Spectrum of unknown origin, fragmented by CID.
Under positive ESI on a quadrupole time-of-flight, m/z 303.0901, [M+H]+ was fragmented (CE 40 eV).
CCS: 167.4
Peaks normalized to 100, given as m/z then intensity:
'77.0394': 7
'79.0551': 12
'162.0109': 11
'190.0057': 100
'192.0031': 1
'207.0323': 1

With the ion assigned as [M+H]+, the free molecule has mass 303.0901 - 1.0073 = 302.0828.
We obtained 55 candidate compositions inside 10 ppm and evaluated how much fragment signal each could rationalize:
C7H17ClFN6O2P +1.7 ppm, 100%
C16H15ClN2O2 +2.0 ppm, 99%
C14H14N4O2S -3.1 ppm, 100%
C12H13F3N4S +5.0 ppm, 100%
C10H10N10S +5.8 ppm, 99%
Fragment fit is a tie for C16H15ClN2O2 and C14H14N4O2S. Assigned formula C16H15ClN2O2 (+2.0 ppm, RDBE 10).
Can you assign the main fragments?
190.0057 C10H5ClNO+, loss of C6H11NO
162.0109 C9H5ClN+, loss of C7H11NO2
79.0551 C6H7+, loss of C10H9ClN2O2
77.0394 C6H5+, loss of C10H11ClN2O2; phenyl
The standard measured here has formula C16H15ClN2O2 and structure O=C(NC1C=CC(CO)C1)c1cc(Cl)cc2cccnc12.
